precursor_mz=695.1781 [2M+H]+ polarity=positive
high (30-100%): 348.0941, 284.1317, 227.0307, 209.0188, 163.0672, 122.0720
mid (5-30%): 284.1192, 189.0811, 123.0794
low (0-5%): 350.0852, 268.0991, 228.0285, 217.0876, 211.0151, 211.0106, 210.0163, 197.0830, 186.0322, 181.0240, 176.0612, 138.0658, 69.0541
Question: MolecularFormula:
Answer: C15H14FN5O2S
Question: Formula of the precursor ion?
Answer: C30H29F2N10O4S2+
Question: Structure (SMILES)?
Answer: O=S(=O)(Cc1nc(C2CC2)n[nH]1)c1nccn1-c1cccc(F)c1
Question: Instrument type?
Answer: Bruker timsTOF Pro 2
Question: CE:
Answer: 60 eV
Question: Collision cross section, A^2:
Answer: 245.4
